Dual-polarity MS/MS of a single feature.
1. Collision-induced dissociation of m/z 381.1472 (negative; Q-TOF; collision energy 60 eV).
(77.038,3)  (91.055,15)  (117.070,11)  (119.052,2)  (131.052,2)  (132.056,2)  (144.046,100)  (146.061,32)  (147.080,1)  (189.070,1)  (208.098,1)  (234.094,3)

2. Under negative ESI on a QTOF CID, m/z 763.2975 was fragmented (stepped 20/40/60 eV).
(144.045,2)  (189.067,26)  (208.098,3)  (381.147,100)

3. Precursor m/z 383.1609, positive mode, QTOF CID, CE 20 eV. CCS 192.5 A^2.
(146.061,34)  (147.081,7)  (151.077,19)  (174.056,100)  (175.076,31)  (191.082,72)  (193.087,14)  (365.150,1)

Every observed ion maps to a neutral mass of 382.1545 from 381.1472 as [M-H]-, 382.1524 from 763.2975 as [2M-H]-, 382.1536 from 383.1609 as [M+H]+.
1. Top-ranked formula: C21H22N2O5
2. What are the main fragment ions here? from the [2M-H]- precursor, 381.147 C21H21N2O5-; 189.067 C10H9N2O2-
3. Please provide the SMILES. c1(OC)cccc(C(C)(CC(=O)O)NC(=O)CN2Cc3ccccc3C2=O)c1
